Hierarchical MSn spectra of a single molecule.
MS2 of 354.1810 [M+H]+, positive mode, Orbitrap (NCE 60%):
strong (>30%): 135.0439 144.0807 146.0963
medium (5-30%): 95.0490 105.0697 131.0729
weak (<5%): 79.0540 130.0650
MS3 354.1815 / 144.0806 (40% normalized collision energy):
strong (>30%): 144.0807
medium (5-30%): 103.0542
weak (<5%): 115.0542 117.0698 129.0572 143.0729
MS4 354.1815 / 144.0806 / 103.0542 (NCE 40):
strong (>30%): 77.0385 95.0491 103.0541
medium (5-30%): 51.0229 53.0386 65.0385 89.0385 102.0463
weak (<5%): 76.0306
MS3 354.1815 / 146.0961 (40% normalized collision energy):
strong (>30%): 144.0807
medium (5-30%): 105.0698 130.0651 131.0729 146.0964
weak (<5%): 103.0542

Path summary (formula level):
C20H24N3O3+, minus C10H14N2O3 gives C10H10N+, minus C2H3N gives C8H7+
C20H24N3O3+, minus C10H12N2O3 gives C10H12N+
Neutral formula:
C20H23N3O3
Structure, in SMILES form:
COc1ccccc1C(=O)NCC(=O)NC1CN(C)Cc2ccccc21
